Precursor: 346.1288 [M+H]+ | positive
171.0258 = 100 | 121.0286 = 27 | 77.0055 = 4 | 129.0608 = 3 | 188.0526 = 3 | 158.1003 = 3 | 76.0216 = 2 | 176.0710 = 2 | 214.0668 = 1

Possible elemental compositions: C16H21F2NO3S (+1.5 ppm), C10H24ClN5O4S (-6.5 ppm), C14H15N7O4 (+8.6 ppm); 67 CHNOPSFCl formulas within 10 ppm
Suggest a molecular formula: C16H21F2NO3S
Which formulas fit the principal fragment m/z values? 129.0608 C6H11NS+, 121.0286 C7H5O2+, 77.0055 C2H5OS+
Functional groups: amide; benzene ring
Which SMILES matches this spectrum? O(c1ccc(C(=O)N2CCS(=O)C(CC)(CC)C2)cc1)C(F)F
MS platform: Bruker timsTOF Pro 2
CE: 40 eV
CCS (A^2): 175.7
